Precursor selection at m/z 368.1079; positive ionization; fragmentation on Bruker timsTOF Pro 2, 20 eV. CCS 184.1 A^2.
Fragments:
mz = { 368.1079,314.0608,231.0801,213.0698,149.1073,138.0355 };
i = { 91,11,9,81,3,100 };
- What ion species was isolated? [M+H]+
- Formula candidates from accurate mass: C16H18FN3O4S (+1.1 ppm), C12H20ClFN5O3P (+8.1 ppm), C13H19ClF5NO3 (+8.9 ppm); 113 CHNOPSFCl formulas within 10 ppm
- Empirical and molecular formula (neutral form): C16H18FN3O4S
- Which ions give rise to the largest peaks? 314.0608 C12H13FN3O4S+; 138.0355 C7H5FNO+
- Best-matching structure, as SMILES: c1(F)cc(C(=O)O)ccc1NS(=O)(=O)c1cn(CC2CC2)c(CC)n1
